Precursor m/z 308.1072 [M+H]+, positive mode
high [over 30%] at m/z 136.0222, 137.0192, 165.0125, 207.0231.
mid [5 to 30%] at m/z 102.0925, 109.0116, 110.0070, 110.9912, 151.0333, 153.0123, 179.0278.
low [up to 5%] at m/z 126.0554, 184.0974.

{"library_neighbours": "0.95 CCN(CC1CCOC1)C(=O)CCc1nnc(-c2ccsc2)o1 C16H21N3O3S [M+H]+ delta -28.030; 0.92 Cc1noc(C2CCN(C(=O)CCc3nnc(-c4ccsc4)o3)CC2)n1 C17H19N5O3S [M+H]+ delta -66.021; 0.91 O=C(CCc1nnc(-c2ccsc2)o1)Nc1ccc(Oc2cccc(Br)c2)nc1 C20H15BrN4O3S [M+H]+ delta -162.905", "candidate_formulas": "C14H17N3O3S (+2.8 ppm), C11H21ClF3NOS (+4.8 ppm), C15H18NO4P (+8.4 ppm), C9H21ClF2N3O2P (-9.4 ppm), C11H18F5NOS (-9.8 ppm); 47 CHNOPSFCl formulas within 10 ppm", "formula": "C14H17N3O3S", "smiles": "CC1COCCN1C(=O)CCc1nnc(-c2ccsc2)o1", "instrument": "Bruker timsTOF Pro 2", "collision_energy": "40 eV", "ccs": "172.7"}
